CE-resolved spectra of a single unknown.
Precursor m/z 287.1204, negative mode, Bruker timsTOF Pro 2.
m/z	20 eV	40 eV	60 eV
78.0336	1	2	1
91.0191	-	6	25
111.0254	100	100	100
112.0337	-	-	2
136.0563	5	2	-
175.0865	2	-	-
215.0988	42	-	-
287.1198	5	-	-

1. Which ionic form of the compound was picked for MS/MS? [M-H]-
2. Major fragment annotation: 215.0988 C13H12FN2-; 111.0254 C6H4FO-; 91.0191 C6H3O-
3. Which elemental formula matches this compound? C16H17FN2O2
4. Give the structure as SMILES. CC(Oc1cccc(F)c1)C(=O)NC(C)c1ccncc1
